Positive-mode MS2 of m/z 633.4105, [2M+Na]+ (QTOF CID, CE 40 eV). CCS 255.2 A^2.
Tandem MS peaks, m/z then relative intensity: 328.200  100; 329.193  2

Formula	C17H27N3O2
